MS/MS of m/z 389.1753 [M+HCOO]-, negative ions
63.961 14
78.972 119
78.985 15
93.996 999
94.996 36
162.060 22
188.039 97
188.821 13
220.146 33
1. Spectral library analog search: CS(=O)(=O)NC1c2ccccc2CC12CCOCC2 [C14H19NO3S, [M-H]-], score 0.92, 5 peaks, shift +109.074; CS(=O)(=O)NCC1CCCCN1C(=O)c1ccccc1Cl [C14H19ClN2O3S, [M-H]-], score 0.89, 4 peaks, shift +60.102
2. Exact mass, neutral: 344.1770
3. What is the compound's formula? C16H28N2O4S
4. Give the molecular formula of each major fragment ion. 220.146 C14H20O2-, 188.039 C7H10NO3S-, 93.996 CH4NO2S-, 78.972 HNO2S-
5. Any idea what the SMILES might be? CCOC1CC(NC(=O)C2CCN(S(C)(=O)=O)CC2)C12CCC2
6. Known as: N-{3-ethoxyspiro[3.3]heptan-1-yl}-1-methanesulfonylpiperidine-4-carboxamide
7. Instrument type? Bruker timsTOF Pro 2
8. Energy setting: 60 eV
9. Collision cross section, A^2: 206.8
